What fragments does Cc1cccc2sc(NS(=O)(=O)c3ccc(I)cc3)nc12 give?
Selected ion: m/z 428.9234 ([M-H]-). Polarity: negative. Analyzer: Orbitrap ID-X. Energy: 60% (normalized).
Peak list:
m/z,Rel. Int.,ion
126.9043,100,I-
144.9150,2,
161.0170,5,C8H5N2S-
162.0249,44,C8H6N2S-
178.0195,2,
218.9302,13,
266.8971,48,C6H4IO2S-
